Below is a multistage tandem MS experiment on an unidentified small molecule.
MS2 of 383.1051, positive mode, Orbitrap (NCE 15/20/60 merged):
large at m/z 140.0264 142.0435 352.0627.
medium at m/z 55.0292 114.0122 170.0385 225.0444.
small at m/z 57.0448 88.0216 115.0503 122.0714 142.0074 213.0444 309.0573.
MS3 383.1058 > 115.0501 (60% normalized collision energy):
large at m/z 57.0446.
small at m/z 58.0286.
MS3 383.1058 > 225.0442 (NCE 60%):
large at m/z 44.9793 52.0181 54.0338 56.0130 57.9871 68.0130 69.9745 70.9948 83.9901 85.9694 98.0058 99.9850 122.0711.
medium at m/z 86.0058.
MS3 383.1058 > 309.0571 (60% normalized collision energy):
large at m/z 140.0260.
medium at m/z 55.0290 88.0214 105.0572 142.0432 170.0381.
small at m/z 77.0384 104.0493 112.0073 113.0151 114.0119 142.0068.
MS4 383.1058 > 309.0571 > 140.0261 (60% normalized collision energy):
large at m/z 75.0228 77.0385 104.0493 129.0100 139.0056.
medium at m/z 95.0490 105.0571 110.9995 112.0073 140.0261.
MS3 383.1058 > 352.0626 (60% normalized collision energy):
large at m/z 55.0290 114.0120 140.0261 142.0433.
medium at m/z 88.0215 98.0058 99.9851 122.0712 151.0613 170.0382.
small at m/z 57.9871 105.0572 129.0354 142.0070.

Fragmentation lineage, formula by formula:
C15H20ClN6O2S+ -(C11H13ClN4S)-> C4H7N2O2+
C15H20ClN6O2S+ -(C7H11ClN2)-> C8H9N4O2S+
C15H20ClN6O2S+ -(C2H6N2O)-> C13H14ClN4OS+ -(C6H7N3OS)-> C7H7ClN+
C15H20ClN6O2S+ -(CH5N)-> C14H15ClN5O2S+
adduct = [M+H]+
formula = C15H19ClN6O2S
smiles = CCn1c(CNc2cccc(Cl)c2)nnc1SCC(=O)NC(=O)NC
